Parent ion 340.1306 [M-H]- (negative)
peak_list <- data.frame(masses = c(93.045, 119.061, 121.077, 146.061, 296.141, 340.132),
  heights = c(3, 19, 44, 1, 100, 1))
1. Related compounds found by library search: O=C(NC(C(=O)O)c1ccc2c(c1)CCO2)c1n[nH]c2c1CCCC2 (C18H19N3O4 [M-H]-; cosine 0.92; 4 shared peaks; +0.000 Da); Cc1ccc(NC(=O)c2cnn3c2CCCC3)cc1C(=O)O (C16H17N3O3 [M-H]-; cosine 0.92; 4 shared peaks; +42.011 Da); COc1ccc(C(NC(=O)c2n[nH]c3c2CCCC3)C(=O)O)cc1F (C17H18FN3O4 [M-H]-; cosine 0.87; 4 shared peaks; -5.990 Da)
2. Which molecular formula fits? C18H19N3O4
3. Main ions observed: 296.141 C17H18N3O2-; 121.077 C7H9N2-; 119.061 C7H7N2-; 93.045 C5H5N2-
4. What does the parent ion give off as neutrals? CO2 (carbon dioxide) to 296.141
5. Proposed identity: 2-(2,3-dihydro-1-benzofuran-5-yl)-2-({4H,5H,6H,7H-pyrazolo[1,5-a]pyridin-3-yl}formamido)acetic acid
6. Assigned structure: O=C(NC(C(=O)O)c1ccc2c(c1)CCO2)c1cnn2c1CCCC2
7. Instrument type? Bruker timsTOF Pro 2
8. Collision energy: stepped 20/40/60 eV
9. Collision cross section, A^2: 205.8
